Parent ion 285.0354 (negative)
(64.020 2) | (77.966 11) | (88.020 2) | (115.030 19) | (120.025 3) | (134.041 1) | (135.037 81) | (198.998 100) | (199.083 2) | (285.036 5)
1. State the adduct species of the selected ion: [M-H]-
2. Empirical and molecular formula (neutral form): C11H11FN2O4S
3. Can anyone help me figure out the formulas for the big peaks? 198.998 C7H4FN2O2S-; 77.966 NO2S-
4. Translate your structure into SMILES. CC(CC(=O)O)NS(=O)(=O)c1cccc(F)c1C#N
5. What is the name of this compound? (3R)-3-(2-cyano-3-fluorobenzenesulfonamido)butanoic acid
6. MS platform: Bruker timsTOF Pro 2
7. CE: stepped 20/40/60 eV
8. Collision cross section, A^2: 155.5
